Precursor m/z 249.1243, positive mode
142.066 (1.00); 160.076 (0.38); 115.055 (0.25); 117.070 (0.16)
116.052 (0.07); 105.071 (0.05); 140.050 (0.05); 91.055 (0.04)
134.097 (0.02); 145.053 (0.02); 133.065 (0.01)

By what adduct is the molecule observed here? [M+H]+. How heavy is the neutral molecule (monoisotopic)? 248.1161. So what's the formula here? C13H16N2O3. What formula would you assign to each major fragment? 160.076 C10H10NO+, 142.066 C10H8N+, 117.070 C9H9+, 116.052 C8H6N+, 115.055 C9H7+. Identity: 3-[(1,2,3,4-tetrahydroisoquinoline-2-carbonyl)amino]propanoic acid. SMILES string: O=C(O)CCNC(=O)N1CCc2ccccc2C1. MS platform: Bruker timsTOF Pro 2. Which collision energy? 40 eV.
